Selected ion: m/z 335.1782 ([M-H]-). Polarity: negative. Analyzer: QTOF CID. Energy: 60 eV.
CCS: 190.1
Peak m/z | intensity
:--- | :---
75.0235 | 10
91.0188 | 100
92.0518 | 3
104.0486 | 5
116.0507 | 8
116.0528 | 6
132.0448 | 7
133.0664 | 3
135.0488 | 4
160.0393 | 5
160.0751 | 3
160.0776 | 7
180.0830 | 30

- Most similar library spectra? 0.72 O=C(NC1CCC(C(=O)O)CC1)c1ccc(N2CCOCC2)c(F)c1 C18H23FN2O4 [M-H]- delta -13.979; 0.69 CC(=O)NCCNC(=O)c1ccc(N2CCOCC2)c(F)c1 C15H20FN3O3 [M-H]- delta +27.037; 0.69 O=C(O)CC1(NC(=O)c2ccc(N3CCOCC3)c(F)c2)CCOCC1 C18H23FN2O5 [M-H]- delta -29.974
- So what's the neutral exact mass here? 336.1849
- Formula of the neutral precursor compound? C18H25FN2O3
- The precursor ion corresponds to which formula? C18H24FN2O3-
- Which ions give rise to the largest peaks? 180.0830 C10H11FNO-; 116.0507 C8H6N-; 75.0235 C6H3-
- Which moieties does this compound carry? amide, alcohol, aniline nitrogen, benzene ring, morpholine, aryl fluoride
- Give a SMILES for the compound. O=C(NC(CO)C1CCCC1)c1ccc(N2CCOCC2)c(F)c1
